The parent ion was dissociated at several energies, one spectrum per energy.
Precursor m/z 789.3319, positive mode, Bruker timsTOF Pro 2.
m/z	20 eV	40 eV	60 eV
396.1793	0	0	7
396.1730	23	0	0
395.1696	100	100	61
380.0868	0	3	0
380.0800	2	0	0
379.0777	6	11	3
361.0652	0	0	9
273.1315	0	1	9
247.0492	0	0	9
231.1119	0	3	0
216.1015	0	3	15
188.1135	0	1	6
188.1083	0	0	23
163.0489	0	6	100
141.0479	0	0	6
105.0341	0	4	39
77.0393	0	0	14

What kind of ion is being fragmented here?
[2M+H]+
Candidate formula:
C19H21F3N4O2
Structure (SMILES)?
Cn1cc(CNC(=O)C2CCN(C(=O)c3ccccc3)CC2)c(C(F)(F)F)n1
